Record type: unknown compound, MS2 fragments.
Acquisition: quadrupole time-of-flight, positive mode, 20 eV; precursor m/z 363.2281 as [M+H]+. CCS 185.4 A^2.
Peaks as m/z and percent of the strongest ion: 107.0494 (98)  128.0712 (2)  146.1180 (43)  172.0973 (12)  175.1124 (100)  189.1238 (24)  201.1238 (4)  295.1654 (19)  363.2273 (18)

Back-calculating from [M+H]+, 363.2281 - 1.0073 yields a neutral mass of 362.2208 Da.
Got 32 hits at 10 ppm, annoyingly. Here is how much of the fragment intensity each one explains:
C20H30N2O4 +0.7 ppm, 100%
C14H31N6O3P +3.6 ppm, 67%
C13H27FN8O3 +5.0 ppm, 67%
C18H27FN6O -6.1 ppm, 65%
C16H26N8O2 +8.1 ppm, 80%
Top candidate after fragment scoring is C20H30N2O4 at +0.7 ppm with RDBE 7.
What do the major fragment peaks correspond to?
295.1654 C15H23N2O4+, loss of C5H8
201.1238 C9H17N2O3+, loss of C11H14O
189.1238 C8H17N2O3+, loss of C12H14O
175.1124 C12H15O+, loss of C8H16N2O3
172.0973 C8H14NO3+, loss of C12H17NO
146.1180 C7H16NO2+, loss of C13H15NO2
107.0494 C7H7O+, loss of C13H24N2O3
For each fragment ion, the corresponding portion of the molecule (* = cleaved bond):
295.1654 *Oc1ccccc1CNC(=O)N1CC(C)OC(COC)C1
201.1238 *CNC(=O)N1CC(C)OC(COC)C1
189.1238 *NC(=O)N1CC(C)OC(COC)C1
175.1124 *Cc1ccccc1OC1CCCC1
Name: N-{[2-(cyclopentyloxy)phenyl]methyl}-2-(methoxymethyl)-6-methylmorpholine-4-carboxamide; Formula: C20H30N2O4; SMILES: COCC1CN(C(=O)NCc2ccccc2OC2CCCC2)CC(C)O1
